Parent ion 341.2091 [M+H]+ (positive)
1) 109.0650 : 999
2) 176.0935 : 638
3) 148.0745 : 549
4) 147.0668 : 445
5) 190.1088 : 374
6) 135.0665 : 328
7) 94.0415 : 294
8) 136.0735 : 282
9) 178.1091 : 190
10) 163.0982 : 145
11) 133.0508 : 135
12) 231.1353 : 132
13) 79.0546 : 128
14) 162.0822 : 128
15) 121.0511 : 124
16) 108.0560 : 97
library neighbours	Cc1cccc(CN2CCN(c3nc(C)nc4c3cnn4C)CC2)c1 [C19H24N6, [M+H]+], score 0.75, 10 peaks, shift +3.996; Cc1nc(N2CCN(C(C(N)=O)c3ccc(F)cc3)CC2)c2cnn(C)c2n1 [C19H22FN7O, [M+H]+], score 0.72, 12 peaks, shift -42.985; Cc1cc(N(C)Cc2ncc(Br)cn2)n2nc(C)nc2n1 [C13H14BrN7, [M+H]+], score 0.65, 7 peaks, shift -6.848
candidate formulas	C18H24N6O (+2.0 ppm), C13H30FN4O3P (-6.3 ppm), C16H34Cl2N2O (-8.8 ppm); 34 CHNOPSFCl formulas within 10 ppm
formula	C18H24N6O
precursor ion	C18H25N6O+
smiles	CCc1ccc(CN2CCN(c3nc(C)nc4c3cnn4C)CC2)o1
instrument	Bruker timsTOF Pro 2
collision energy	60 eV
ccs	189.6
